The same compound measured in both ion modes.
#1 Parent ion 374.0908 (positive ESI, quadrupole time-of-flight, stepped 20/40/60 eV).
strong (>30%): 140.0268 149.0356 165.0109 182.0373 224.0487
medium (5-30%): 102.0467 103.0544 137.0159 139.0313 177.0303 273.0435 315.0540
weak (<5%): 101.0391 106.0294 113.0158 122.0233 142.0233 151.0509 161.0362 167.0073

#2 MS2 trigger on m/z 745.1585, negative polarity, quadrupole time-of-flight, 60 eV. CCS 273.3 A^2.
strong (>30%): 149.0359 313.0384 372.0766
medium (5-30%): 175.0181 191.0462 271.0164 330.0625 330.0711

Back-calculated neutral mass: 373.0835 from 374.0908 as [M+H]+, 373.0829 from 745.1585 as [2M-H]-.
formula	C18H16ClN3O4
fragments	from the [M+H]+ precursor, 182.0373 C9H9ClNO+, 165.0109 C9H6ClO+, 140.0268 C7H7ClN+, 139.0313 C8H8Cl+, 137.0159 C8H6Cl+
smiles	CC(=O)NC(CC(=O)Nc1ccc2oc(=O)[nH]c2c1)c1ccc(Cl)cc1
